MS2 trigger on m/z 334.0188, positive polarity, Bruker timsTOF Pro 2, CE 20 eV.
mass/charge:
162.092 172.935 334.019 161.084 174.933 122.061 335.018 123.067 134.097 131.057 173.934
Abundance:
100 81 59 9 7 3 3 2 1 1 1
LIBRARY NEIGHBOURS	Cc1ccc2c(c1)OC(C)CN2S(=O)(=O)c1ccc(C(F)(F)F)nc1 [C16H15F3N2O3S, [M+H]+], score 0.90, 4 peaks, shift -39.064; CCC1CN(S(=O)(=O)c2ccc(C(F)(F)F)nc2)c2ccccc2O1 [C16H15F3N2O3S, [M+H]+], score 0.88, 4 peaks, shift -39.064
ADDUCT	[M+H]+
FORMULA	C14H12BrN3O2
FRAGMENTS	172.935 C4H2BrN2O+; 162.092 C10H12NO+; 161.084 C10H11NO+; 122.061 C7H8NO+
SMILES	C#CCOc1ccc(N(C)C(=O)c2[nH]ncc2Br)cc1
